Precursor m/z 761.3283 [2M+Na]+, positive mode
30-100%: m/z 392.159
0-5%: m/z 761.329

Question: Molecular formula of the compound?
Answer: C20H23N3O4
Question: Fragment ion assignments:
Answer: 392.159 C20H23N3NaO4+
Question: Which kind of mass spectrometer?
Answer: Bruker timsTOF Pro 2
Question: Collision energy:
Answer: 20 eV
Question: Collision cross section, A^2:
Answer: 268.5
